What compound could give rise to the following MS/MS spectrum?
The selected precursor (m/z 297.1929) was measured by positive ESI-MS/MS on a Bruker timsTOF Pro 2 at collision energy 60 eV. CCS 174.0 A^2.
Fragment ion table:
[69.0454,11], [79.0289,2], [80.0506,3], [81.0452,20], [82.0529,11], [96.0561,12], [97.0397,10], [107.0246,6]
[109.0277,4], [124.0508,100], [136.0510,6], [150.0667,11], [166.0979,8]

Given [M+H]+, one obtains M = 297.1929 - 1.0073 = 296.1856 Da.
Elemental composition C14H24N4O3 (+2.6 ppm, RDBE 5), picked from 13 formulas within 10 ppm.
Annotated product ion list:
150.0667 C7H8N3O+, loss of C7H17NO2
124.0508 C5H6N3O+, loss of C9H19NO2
97.0397 C4H5N2O+, loss of C10H20N2O2
96.0561 C4H6N3+, loss of C10H19NO3
82.0529 C4H6N2+, loss of C10H19N2O3
81.0452 C4H5N2+, loss of C10H20N2O3
69.0454 C3H5N2+, loss of C11H20N2O3
Spectrum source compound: COCC1COCCN1C(=O)Nc1cn(C)nc1C(C)C, C14H24N4O3.
